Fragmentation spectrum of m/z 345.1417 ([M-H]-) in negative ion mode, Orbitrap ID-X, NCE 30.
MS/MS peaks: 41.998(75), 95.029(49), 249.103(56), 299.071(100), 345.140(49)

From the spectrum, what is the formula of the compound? C19H20F2N2O2. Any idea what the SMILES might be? CC(C)(CNC(=O)c1ccccc1F)CNC(=O)c1ccccc1F.
